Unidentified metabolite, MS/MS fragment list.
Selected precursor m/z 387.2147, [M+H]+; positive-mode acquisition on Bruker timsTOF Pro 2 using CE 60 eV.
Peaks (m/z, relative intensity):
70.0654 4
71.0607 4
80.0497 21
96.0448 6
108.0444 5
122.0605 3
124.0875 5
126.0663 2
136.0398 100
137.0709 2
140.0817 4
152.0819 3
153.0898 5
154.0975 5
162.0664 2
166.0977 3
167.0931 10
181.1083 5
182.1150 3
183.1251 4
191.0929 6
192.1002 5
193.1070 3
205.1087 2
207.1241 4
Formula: C19H26N6O3
Smiles: Cc1ccnc(O)c1C(=O)N1CCC(N(C)Cc2cc(=O)[nH]c(N(C)C)n2)C1
